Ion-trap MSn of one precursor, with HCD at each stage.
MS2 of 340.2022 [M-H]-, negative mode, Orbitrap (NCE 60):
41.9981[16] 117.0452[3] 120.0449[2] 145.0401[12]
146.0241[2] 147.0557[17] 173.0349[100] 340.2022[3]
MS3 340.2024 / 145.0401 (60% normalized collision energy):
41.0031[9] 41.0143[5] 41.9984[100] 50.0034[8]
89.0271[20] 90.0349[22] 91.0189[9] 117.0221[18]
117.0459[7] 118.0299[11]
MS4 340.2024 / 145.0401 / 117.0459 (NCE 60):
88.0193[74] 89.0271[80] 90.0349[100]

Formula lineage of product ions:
C20H26N3O2-, minus C12H21NO gives C8H5N2O-, minus CO gives C7H5N2-
From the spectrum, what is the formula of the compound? C20H27N3O2. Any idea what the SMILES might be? O=C1NCc2c(NC(=O)N3CCCC4(CCCCC4)CC3)cccc21.
